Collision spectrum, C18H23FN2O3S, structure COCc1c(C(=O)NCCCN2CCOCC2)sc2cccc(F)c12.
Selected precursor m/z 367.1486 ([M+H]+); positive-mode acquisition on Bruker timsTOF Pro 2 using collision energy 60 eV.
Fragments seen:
Strong (over 30%)	100.076 165.018 193.012 220.023
Medium (5 to 30%)	128.108 195.010
Weak (up to 5%)	145.011 192.028
